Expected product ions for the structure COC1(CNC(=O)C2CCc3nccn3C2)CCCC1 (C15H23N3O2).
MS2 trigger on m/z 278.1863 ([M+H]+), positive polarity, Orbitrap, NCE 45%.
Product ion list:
peak_list:
  - MZ: 278.1868
    rel: 6
  - MZ: 246.1602
    rel: 100
  - MZ: 166.0975
    rel: 9
  - MZ: 152.1069
    rel: 7
  - MZ: 149.0708
    rel: 60
  - MZ: 137.0708
    rel: 33
  - MZ: 121.0759
    rel: 20
  - MZ: 110.0963
    rel: 6
  - MZ: 98.0963
    rel: 12
  - MZ: 95.0602
    rel: 13
  - MZ: 91.0538
    rel: 3
  - MZ: 81.0697
    rel: 14
